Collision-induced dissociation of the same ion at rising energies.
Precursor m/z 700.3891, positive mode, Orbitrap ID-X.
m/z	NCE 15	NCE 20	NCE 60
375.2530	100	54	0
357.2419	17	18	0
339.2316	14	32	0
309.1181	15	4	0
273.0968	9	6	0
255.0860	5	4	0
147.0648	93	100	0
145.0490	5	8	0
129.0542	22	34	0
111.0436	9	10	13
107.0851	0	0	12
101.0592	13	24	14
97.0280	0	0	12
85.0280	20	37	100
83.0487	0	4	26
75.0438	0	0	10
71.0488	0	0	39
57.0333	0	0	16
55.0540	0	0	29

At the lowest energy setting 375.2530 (C23H35O4+) is the base peak; at the highest, 85.0280 (C4H5O2+) is.
1. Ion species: [M+NH4]+
2. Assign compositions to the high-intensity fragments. 375.2530 C23H35O4+; 357.2419 C23H33O3+; 339.2316 C23H31O2+; 309.1181 C12H21O9+; 147.0648 C6H11O4+; 129.0542 C6H9O3+; 111.0436 C6H7O2+; 107.0851 C8H11+
3. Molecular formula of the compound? C35H54O13
4. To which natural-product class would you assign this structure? Terpenoids; Steroids; Cardenolides
5. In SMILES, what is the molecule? C1(O)C(CO)OC(OC2C(OC3CCC4(C)C(CCC5C4CCC4(C)C(C6=CC(=O)OC6)CCC54O)C3)OC(C)C(O)C2O)C(O)C1O
